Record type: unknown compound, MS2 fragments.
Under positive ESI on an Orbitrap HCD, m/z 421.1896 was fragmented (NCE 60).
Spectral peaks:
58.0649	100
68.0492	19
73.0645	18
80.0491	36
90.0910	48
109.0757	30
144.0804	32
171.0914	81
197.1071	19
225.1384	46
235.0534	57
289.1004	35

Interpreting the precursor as [M+H]+ gives M = 421.1896 - 1.0073, i.e. 420.1823 Da.
Accurate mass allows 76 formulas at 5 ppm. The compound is C20H28N4O4S (-1.9 ppm, 9 rings plus double bonds).
So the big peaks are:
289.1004 C15H17N2O2S+, loss of C5H12N2O2
235.0534 C11H11N2O2S+, loss of C9H18N2O2
225.1384 C15H17N2+, loss of C5H12N2O4S
171.0914 C11H11N2+, loss of C9H18N2O4S
90.0910 C4H12NO+, loss of C16H17N3O3S
80.0491 C5H6N+, loss of C15H23N3O4S
58.0649 C3H8N+, loss of C17H21N3O4S
Parts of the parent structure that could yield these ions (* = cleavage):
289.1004 *C1CCN(C2=NS(=O)(=O)C(c3ccccc3)=C2C)CC1
90.0910 *NCCCOC
80.0491 *C1CCN(*)CC1
58.0649 *CCCN*
The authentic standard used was 1-(3-METHOXYPROPYL)-3-[1-(4-METHYL-1,1-DIOXIDO-5-PHENYL-3-ISOTHIAZOLYL)-4-PIPERIDINYL]UREA, C20H28N4O4S, SMILES COCCCNC(=O)NC1CCN(C2=NS(=O)(=O)C(c3ccccc3)=C2C)CC1.
